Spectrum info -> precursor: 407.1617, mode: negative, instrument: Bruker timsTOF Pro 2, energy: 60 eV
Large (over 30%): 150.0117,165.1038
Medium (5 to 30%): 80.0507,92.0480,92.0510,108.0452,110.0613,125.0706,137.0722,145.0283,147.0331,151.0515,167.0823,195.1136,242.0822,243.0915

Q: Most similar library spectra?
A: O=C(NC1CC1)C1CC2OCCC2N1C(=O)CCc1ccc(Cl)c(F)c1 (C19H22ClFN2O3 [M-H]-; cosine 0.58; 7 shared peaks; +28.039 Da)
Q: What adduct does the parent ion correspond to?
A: [M+HCOO]-
Q: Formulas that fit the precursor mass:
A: C9H21F3N8O4 (-0.8 ppm), C19H23FN2O4 (-1.9 ppm), C19H26ClF3O (+3.0 ppm), C19H29ClF2S (-3.2 ppm), C17H20F2N6O (-8.7 ppm); 78 CHNOPSFCl formulas within 10 ppm
Q: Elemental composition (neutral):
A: C19H23FN2O4
Q: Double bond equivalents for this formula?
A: 9
Q: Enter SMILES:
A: COc1ccc(CC(=O)N2C(C(=O)NC3CC3)CC3OCCC32)c(F)c1
